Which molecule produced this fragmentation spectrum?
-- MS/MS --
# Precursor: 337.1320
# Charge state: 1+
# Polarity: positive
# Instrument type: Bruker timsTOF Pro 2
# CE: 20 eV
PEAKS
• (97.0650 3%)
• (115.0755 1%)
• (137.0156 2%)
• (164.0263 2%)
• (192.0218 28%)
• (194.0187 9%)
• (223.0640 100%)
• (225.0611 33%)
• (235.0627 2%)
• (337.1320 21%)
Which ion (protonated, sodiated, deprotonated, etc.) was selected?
[M+H]+
Neutral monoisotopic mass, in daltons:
336.1241
Ion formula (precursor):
C17H22ClN2O3+
Annotate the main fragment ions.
223.0640 C11H12ClN2O+; 192.0218 C10H7ClNO+
Fragment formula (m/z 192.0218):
C10H7ClNO+
Neutral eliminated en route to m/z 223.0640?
C6H10O2
Elemental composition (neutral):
C17H21ClN2O3
Determine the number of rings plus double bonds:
8
Notes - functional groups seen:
alcohol; tertiary amine; benzene ring; aryl chloride
Write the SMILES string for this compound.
CN(Cc1coc(-c2cccc(Cl)c2)n1)C1(CO)CCOCC1
Compound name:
[4-({[2-(3-chlorophenyl)-1,3-oxazol-4-yl]methyl}(methyl)amino)oxan-4-yl]methanol
